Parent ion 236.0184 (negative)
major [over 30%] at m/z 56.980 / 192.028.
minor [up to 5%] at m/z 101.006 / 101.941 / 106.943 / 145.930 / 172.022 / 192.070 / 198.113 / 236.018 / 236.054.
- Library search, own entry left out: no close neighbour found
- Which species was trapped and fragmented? [M-H]-
- Neutral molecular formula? C11H8FNO2S
- Key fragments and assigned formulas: 192.028 C10H7FNS-
- Which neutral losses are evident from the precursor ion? CO2 (carbon dioxide) to 192.028
- Best-matching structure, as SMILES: O=C(O)c1cnc(Cc2ccccc2F)s1
- Identified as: 2-[(2-fluorophenyl)methyl]-1,3-thiazole-5-carboxylic acid
- Which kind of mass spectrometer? Orbitrap ID-X
- Energy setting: NCE 20%
